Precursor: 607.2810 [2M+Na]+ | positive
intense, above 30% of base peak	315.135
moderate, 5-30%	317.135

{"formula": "C12H24N2O4S", "fragments": "315.135 C12H24N2NaO4S+", "instrument": "Bruker timsTOF Pro 2", "collision_energy": "20/40/60 eV combined", "ccs": "239.9"}
